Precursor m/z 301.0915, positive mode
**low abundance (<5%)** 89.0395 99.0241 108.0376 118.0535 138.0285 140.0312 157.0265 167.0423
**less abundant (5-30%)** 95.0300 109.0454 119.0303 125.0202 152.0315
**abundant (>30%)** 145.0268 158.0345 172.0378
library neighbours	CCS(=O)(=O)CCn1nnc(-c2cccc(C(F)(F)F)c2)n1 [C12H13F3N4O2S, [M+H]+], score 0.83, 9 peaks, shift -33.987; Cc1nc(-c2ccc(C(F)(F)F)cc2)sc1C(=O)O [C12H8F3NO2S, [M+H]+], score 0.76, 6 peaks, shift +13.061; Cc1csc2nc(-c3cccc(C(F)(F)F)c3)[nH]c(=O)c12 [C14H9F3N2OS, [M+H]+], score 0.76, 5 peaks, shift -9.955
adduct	[M+H]+
candidate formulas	C12H11F3N4O2 (+2.7 ppm), C11H16ClF3N2O2 (-3.4 ppm), C9H15F3N4O2S (-8.5 ppm), C8H18Cl2N6O2 (-8.7 ppm), C15H8N8 (-9.9 ppm); 47 CHNOPSFCl formulas within 10 ppm
formula	C12H11F3N4O2
fragments	145.0268 C7H4F3+, 125.0202 C7H3F2+
rdbe	8
groups	carboxylic acid; benzene ring; trifluoromethyl
smiles	CCC(C(=O)O)n1nnc(-c2cccc(C(F)(F)F)c2)n1
instrument	Bruker timsTOF Pro 2
collision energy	60 eV
ccs	167.2
